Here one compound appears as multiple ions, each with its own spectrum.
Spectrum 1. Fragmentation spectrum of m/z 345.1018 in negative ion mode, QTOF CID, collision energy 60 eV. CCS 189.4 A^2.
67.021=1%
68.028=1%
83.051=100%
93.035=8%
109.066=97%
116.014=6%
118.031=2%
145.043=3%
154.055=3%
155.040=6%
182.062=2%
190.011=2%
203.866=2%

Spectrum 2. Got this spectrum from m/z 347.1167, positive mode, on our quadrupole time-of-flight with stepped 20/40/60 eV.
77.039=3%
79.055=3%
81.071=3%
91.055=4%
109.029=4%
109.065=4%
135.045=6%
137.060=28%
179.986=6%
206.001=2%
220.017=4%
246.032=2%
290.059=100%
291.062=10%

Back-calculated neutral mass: 346.1091 from 345.1018 as [M-H]-, 346.1094 from 347.1167 as [M+H]+.
{"formula": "C18H19ClN2O3", "fragments": "from the [M+H]+ precursor, 290.059 C15H13ClNO3+, 220.017 C11H7ClNO2+, 179.986 C8H3ClNO2+, 137.060 C8H9O2+, 135.045 C8H7O2+", "smiles": "CC(C)c1ccoc1C(=O)Nc1ccc(Cl)c(C(=O)NC2CC2)c1"}
